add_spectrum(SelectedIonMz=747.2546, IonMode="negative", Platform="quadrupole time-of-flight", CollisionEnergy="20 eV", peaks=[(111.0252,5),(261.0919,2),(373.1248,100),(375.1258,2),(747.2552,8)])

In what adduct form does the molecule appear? [2M-H]-. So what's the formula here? C16H23FN2O5S. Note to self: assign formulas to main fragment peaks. 111.0252 C6H4FO-. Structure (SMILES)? C1(N(CCOc2ccc(F)cc2)CC(=O)O)CCN(S(C)(=O)=O)CC1.
